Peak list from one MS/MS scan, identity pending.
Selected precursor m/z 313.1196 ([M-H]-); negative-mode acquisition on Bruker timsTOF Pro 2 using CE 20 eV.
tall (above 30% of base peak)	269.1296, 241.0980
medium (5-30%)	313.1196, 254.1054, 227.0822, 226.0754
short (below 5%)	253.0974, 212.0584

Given [M-H]-, one obtains M = 313.1196 + 1.0073 = 314.1269 Da.
We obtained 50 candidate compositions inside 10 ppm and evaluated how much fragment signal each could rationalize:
C17H18N2O4 +0.7 ppm, 100%
C9H22N4O6S +2.8 ppm, 100%
C13H22F3O3P +3.2 ppm, 100%
C10H15FN8O3 +5.6 ppm, 100%
Coverage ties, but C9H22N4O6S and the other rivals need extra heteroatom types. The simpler C17H18N2O4 is right (+0.7 ppm; RDBE 10).
Going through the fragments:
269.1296 C16H17N2O2-, loss of carbon dioxide (CO2)
254.1054 C15H14N2O2-, loss of C2H3O2
241.0980 C14H13N2O2-, loss of C3H4O2
227.0822 C13H11N2O2-, loss of C4H6O2
226.0754 C13H10N2O2-, loss of C4H7O2
212.0584 C12H8N2O2-, loss of C5H9O2
Which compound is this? 2-[2-(3-hydroxy-4-methoxyphenyl)ethenyl]-4-(propan-2-yl)pyrimidine-5-carboxylic acid, C17H18N2O4, SMILES COc1ccc(C=Cc2ncc(C(=O)O)c(C(C)C)n2)cc1O.
